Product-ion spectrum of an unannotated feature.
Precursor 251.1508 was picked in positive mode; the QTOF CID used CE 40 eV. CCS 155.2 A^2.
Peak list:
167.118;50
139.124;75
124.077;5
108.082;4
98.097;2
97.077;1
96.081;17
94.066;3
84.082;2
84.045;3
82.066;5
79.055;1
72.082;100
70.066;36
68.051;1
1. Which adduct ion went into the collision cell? [M+H]+
2. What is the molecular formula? C12H18N4O2
3. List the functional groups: lactam; tertiary amine
4. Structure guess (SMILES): C=CCN1CCC(N(C)Cc2nnc(C)o2)C1=O
